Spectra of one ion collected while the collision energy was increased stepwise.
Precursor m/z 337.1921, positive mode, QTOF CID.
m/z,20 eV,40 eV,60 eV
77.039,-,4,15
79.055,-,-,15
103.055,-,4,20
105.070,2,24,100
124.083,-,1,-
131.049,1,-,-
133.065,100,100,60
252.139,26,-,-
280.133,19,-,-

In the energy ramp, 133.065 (C9H9O+) starts as the base peak and 105.070 (C8H9+) ends as it.
Question: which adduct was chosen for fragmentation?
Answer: [M+H]+
Question: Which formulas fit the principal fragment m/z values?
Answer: 280.133 C18H18NO2+; 252.139 C17H18NO+; 133.065 C9H9O+; 105.070 C8H9+; 103.055 C8H7+; 79.055 C6H7+; 77.039 C6H5+
Question: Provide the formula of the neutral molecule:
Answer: C21H24N2O2
Question: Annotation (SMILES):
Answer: O=C(NC1CC1)C(Cc1ccccc1)NC(=O)c1ccc(C)cc1C
